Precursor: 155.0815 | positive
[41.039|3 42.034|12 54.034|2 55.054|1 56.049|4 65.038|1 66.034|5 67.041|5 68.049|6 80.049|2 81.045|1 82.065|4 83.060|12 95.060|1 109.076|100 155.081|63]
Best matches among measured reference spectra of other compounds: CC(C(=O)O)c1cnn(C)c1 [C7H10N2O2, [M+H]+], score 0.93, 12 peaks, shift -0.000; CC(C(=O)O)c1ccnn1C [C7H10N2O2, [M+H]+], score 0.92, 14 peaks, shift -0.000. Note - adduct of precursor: [M+H]+. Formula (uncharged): C7H10N2O2. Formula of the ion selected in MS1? C7H11N2O2+. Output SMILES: OC(=O)C(C)n1nccc1C. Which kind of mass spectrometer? Orbitrap ID-X, MSn scans merged into one pseudo-MS2. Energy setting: stepped or merged NCE 15/20/30/40/60.
